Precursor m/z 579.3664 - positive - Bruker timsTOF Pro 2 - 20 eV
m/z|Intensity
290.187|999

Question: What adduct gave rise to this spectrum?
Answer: [2M+H]+
Question: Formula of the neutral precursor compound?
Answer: C16H23N3O2
Question: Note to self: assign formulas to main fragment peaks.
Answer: 290.187 C16H24N3O2+
